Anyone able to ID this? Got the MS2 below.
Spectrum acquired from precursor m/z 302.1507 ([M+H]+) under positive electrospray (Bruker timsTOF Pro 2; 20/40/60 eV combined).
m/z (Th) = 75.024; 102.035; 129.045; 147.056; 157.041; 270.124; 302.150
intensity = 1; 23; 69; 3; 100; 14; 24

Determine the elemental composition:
C16H19N3O3
Which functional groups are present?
amide, methoxy, benzene ring, pyrrolidine
Assigned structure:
COCC1CC(OC)CN1C(=O)c1cccc2nccnc12
